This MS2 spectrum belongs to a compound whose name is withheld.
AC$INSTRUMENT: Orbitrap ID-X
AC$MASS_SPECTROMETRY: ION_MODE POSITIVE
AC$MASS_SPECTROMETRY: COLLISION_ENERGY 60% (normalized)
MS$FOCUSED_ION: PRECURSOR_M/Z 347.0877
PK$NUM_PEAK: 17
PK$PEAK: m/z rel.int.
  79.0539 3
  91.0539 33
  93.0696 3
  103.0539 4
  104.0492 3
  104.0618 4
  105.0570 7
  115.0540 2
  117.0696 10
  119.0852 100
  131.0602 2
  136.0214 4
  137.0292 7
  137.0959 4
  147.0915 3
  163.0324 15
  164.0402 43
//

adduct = [M+H]+
neutral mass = 346.0810
precursor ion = C17H19N2O2S2+
fragments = 164.0402 C8H8N2S+; 163.0324 C8H7N2S+; 137.0292 C7H7NS+; 136.0214 C7H6NS+; 119.0852 C9H11+; 117.0696 C9H9+; 104.0618 C8H8+; 103.0539 C8H7+
formula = C17H18N2O2S2
rdbe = 10
groups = aniline nitrogen, sulfonamide, benzene ring, thiazole
smiles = Cc1cc(C)c(S(=O)(=O)Nc2nc3c(C)cccc3s2)c(C)c1
name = 2,4,6-trimethyl-N-(4-methyl-1,3-benzothiazol-2-yl)benzenesulfonamide
